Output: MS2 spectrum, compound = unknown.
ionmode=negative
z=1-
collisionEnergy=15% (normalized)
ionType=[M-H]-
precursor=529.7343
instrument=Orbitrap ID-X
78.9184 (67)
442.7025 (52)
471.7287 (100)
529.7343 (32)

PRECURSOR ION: C11H8Br4N3O2-
FORMULA: C11H9Br4N3O2
GROUPS: carboxylic acid, aniline nitrogen, benzene ring, imidazole, aryl bromide
NAME: TMCB
SMILES: CN(C)c1nc2c(Br)c(Br)c(Br)c(Br)c2n1CC(=O)O
